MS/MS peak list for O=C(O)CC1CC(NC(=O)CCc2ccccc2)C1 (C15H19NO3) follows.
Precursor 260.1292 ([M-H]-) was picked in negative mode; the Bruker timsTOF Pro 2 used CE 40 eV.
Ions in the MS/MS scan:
96.046 2 C5H6NO-
103.055 16 C8H7-
128.071 36 C6H10NO2-
130.065 4 C9H8N-
131.050 35 C9H7O-
147.081 12 C10H11O-
148.077 100 C9H10NO-
172.078 2 C11H10NO-
174.092 47 C11H12NO-
CCS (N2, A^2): 165.0
